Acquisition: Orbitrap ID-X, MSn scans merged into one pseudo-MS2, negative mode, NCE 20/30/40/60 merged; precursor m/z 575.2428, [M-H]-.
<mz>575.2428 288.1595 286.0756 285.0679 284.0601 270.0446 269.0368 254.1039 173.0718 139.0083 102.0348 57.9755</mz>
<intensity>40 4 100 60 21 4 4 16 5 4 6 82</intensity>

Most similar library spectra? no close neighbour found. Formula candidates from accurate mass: C26H29F5N10 (+0.7 ppm), C31H37FN6S2 (-0.8 ppm), C29H37FN2O9 (+3.1 ppm), C30H36N6O4S (-3.1 ppm); 249 CHNOPSFCl formulas within 5 ppm. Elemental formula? C30H36N6O4S. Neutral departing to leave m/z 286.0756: C17H23NO3. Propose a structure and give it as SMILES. CCOC(=O)c1cccc(NC(=O)CCCCCCCSc2nnc(Cc3nn(C)c(=O)c4ccccc34)n2C)c1. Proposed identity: IL-15-IN-1.
